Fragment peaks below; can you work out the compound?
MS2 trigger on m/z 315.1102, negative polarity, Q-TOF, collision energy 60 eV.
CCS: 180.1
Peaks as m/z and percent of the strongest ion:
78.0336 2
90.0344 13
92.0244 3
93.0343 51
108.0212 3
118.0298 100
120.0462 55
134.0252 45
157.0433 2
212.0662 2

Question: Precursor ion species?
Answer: [M-H]-
Question: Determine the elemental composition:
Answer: C15H16N4O4
Question: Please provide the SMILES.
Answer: COCCn1ccc(NC(=O)Cn2c(=O)oc3ccccc32)n1
Question: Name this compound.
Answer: N-[1-(2-methoxyethyl)-1H-pyrazol-3-yl]-2-(2-oxo-2,3-dihydro-1,3-benzoxazol-3-yl)acetamide
